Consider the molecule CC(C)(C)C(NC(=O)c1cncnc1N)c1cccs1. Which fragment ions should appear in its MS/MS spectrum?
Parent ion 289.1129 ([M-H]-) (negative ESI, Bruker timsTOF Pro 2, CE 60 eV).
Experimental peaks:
92.0262, 100 "C4H2N3-"
93.0100, 74
82.9964, 59 "C4H3S-"
110.0068, 41 "C5H4NS-"
120.0182, 15 "C5H2N3O-"
204.0267, 14
94.0410, 13 "C4H4N3-"
CCS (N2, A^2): 167.4
